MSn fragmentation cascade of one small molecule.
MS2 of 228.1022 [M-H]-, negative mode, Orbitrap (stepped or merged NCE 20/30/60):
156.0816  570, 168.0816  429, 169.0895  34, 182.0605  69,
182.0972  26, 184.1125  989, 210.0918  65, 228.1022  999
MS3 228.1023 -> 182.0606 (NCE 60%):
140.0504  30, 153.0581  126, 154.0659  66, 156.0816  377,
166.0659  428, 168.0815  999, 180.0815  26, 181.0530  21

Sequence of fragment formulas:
C14H14NO2- -(C2H6O)-> C12H8NO-
Q: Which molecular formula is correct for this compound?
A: C14H15NO2
Q: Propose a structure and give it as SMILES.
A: O=C(O)CC1CCCc2c1[nH]c1ccccc21
